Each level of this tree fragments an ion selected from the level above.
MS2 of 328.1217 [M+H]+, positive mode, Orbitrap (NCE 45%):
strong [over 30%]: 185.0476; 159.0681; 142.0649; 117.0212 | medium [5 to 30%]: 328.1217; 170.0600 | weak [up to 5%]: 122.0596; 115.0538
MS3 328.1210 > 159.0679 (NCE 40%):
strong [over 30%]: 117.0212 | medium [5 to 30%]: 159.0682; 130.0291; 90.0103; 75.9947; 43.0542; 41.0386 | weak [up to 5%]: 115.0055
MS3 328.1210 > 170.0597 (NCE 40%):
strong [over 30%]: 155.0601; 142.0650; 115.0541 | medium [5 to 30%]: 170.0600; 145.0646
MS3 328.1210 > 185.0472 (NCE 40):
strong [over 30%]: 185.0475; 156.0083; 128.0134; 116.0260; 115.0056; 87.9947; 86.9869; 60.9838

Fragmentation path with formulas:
C18H19ClN3O+ -(C11H7NO)-> C7H12ClN2+
C18H19ClN3O+ -(C7H11ClN2)-> C11H8NO+
C18H19ClN3O+ -(C10H9N)-> C8H10ClN2O+
Q: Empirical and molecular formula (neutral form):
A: C18H18ClN3O
Q: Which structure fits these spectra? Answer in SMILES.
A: c1(CCC)nn(C)c(C(=O)Nc2cccc3ccccc23)c1Cl
